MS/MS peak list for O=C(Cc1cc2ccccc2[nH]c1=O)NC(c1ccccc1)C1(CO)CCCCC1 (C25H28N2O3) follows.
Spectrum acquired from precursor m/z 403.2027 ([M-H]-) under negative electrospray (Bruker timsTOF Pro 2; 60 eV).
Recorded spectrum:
130.066	0.082
157.054	0.104
158.061	1.000
184.041	0.049
